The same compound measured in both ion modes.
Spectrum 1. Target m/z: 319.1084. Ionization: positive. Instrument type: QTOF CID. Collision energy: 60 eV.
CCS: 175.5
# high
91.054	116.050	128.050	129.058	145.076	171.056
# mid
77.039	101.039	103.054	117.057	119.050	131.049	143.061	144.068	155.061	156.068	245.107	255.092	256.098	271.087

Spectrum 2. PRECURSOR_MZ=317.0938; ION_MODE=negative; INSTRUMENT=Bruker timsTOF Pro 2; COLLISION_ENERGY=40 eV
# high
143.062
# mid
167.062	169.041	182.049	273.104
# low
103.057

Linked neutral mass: 318.1011 from 319.1084 as [M+H]+; 318.1011 from 317.0938 as [M-H]-
1. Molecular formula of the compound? C19H14N2O3
2. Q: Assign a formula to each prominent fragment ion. from the [M+H]+ precursor, 171.056 C10H7N2O+; 145.076 C9H9N2+; 129.058 C9H7N+; 128.050 C9H6N+; 91.054 C7H7+
3. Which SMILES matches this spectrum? O=C1OC(C(=O)Nc2cccc3ncccc23)Cc2ccccc21
